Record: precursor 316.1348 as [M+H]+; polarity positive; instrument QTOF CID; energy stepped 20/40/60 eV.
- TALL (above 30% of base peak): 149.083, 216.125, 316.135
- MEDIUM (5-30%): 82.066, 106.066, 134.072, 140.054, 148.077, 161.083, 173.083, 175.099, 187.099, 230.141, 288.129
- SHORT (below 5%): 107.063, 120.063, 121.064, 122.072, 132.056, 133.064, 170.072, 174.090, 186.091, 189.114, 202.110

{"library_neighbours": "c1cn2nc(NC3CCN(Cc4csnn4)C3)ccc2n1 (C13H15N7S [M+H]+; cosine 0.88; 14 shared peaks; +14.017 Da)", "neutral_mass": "315.1266", "candidate_formulas": "C15H19F2NO4 (-2.2 ppm), C14H17N7S (+2.9 ppm), C10H22FN3O5S (+3.5 ppm), C16H15F2N5 (-6.4 ppm), C13H21N3O4S (+7.1 ppm); 43 CHNOPSFCl formulas within 10 ppm", "formula": "C14H17N7S", "fragments": "230.141 C12H16N5+; 216.125 C11H14N5+; 149.083 C7H9N4+", "smiles": "Cc1cn2nc(NC3CCN(Cc4csnn4)C3)ccc2n1"}
